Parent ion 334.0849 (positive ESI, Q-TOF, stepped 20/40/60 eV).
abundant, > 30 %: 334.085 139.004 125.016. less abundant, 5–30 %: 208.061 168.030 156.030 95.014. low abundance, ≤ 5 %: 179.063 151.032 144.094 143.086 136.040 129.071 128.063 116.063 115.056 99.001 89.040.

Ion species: [M+H]+
What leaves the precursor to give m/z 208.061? C7H7Cl
Any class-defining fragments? 125.016 = chlorobenzyl
Elemental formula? C17H16ClNO4
Groups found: carboxylic acid, amide, benzene ring, pyrrolidine, furan, aryl chloride
Annotated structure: O=C(O)c1ccc(C(=O)N2CCCC2Cc2ccccc2Cl)o1
